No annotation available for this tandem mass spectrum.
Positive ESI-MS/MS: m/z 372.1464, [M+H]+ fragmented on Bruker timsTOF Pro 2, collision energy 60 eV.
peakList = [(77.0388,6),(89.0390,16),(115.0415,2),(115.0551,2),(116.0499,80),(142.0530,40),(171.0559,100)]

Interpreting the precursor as [M+H]+ gives M = 372.1464 - 1.0073, i.e. 371.1391 Da.
Within 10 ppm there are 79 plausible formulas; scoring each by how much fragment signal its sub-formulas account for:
C15H23Cl2N7 -0.2 ppm, 100%
C21H17N5O2 +2.4 ppm, 100%
C16H18ClN9 +4.7 ppm, 100%
The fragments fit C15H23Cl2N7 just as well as C21H17N5O2, but the true formula is C21H17N5O2 (+2.4 ppm, RDBE 16).
Major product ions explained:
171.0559 C10H7N2O+, loss of C11H11N3O
142.0530 C9H6N2+, loss of C12H12N3O2
116.0499 C8H6N+, loss of C13H12N4O2
89.0390 C7H5+, loss of C14H13N5O2
77.0388 C6H5+, loss of C15H13N5O2; phenyl
Assign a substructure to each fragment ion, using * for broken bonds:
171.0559 *C(=O)c1ccn(-c2ccccc2)n1
142.0530 *c1ccn(-c2ccccc2)n1
89.0390 *c1ccc(*)c(C)c1
77.0388 *c1ccccc1
The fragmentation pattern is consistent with Cc1cc(Oc2ncccn2)ccc1NC(=O)c1ccn(-c2ccccc2)n1, formula C21H17N5O2.
